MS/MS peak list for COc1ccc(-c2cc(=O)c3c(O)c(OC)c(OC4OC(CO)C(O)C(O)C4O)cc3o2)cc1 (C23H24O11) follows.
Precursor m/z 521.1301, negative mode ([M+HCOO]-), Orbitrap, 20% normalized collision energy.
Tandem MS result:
>30% at m/z 313.0706 / 475.1239.
<5% at m/z 44.9977.
